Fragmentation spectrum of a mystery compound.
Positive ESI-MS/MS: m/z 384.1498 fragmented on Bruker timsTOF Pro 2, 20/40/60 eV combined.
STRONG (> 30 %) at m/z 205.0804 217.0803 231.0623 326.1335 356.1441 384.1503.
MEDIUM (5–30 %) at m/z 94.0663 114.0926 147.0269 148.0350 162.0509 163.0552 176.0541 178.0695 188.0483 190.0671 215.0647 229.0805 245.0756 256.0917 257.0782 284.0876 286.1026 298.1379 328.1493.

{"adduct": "[M+H]+", "neutral_mass": "383.1416", "precursor_ion": "C19H22N5O2S+", "fragments": "215.0647 C12H11N2S+; 205.0804 C11H13N2S+; 176.0541 C10H10NS+", "formula": "C19H21N5O2S", "rdbe": "12", "groups": "amide; benzene ring; thiazole", "smiles": "Cc1ccc(-c2csc(NC(=O)c3cn(CC4(C)COC4)nn3)n2)cc1C", "name": "N-[4-(3,4-dimethylphenyl)-1,3-thiazol-2-yl]-1-[(3-methyloxetan-3-yl)methyl]-1H-1,2,3-triazole-4-carboxamide"}
